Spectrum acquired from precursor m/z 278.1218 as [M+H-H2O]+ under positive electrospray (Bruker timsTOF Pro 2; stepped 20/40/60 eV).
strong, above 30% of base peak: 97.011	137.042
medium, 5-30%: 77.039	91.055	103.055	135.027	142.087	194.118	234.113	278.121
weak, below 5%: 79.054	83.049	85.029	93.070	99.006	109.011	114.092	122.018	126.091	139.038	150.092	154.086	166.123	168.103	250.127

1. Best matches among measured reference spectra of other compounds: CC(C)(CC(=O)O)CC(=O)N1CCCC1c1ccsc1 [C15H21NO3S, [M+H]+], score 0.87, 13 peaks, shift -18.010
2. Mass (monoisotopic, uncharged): 295.1242
3. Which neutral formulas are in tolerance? C8H21N7OS2 (+0.6 ppm), C12H22FNO4S (-0.9 ppm), C15H21NO3S (+3.0 ppm), C12H19F2NO5 (+6.6 ppm), C10H19F2N5OS (-9.3 ppm); 20 CHNOPSFCl formulas within 10 ppm
4. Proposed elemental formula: C15H21NO3S
5. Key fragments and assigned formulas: 142.087 C7H12NO2+; 137.042 C8H9S+; 97.011 C5H5S+
6. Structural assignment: c1(C2CCCN2C(=O)CC(C)(C)CC(=O)O)cccs1
